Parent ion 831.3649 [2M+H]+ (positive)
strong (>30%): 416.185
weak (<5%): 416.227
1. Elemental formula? C21H26ClN5O2
2. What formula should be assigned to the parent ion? C42H53Cl2N10O4+
3. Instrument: Bruker timsTOF Pro 2
4. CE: 20 eV
5. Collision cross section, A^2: 283.6
